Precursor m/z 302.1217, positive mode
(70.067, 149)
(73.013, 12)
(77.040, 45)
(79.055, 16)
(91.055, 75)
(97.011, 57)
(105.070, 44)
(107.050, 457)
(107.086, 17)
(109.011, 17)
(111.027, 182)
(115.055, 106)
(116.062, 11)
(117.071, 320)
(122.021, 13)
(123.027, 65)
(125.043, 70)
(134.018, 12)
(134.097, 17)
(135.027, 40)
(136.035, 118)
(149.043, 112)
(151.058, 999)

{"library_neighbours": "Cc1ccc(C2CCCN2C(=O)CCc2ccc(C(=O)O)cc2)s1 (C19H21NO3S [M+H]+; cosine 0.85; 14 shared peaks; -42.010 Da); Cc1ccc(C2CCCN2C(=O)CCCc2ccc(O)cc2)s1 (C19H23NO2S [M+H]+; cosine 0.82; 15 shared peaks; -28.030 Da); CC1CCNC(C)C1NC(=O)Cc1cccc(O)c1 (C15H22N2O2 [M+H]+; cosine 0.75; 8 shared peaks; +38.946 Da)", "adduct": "[M+H]+", "formula": "C17H19NO2S", "precursor_ion": "C17H20NO2S+", "fragments": "151.058 C9H11S+; 149.043 C9H9S+; 136.035 C8H8S+; 125.043 C7H9S+; 111.027 C6H7S+; 107.050 C7H7O+; 91.055 C7H7+; 70.067 C4H8N+", "smiles": "c1c(O)cccc1CC(=O)N1CCCC1c1ccc(C)s1", "instrument": "Bruker timsTOF Pro 2", "collision_energy": "40 eV", "ccs": "247.1"}
